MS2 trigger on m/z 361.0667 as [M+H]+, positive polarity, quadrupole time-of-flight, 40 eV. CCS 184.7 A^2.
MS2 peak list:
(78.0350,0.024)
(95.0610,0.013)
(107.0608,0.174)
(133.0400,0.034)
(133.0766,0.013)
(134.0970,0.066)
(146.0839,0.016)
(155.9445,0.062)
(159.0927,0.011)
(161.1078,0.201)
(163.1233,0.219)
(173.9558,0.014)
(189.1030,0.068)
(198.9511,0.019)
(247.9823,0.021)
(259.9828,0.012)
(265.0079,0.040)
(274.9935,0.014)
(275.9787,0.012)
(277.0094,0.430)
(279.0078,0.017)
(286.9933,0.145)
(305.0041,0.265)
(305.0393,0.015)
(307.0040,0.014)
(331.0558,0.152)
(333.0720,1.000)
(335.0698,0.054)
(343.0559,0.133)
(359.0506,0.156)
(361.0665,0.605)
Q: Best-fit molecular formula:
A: C16H17BrN4O
Q: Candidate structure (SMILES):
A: CC1CCN(c2cc(C(=O)Nc3ccc(Br)cn3)ccn2)C1
